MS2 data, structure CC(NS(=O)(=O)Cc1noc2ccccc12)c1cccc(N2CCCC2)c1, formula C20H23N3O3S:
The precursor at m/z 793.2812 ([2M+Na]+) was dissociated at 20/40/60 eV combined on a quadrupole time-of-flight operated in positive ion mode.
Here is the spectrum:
M/Z          Abund        assignment
--------------------------------------
174.1278     8            C12H16N+
235.0153     20
408.1353     100          C20H23N3NaO3S+
